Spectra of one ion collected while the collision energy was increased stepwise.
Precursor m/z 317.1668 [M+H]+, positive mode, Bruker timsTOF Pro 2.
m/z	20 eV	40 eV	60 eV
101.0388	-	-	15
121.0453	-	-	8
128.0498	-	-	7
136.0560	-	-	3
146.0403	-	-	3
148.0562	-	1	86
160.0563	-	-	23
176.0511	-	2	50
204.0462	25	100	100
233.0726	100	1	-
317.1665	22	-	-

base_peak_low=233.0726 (C12H10FN2O2+); base_peak_high=204.0462 (C11H7FNO2+)
Peak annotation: 233.0726 C12H10FN2O2+, 204.0462 C11H7FNO2+, 176.0511 C10H7FNO+, 160.0563 C10H7FN+, 148.0562 C9H7FN+. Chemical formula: C18H21FN2O2. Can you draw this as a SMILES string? Cc1cc(F)cc2c(=O)c(C(=O)N3CC(C)(C)C3(C)C)c[nH]c12.
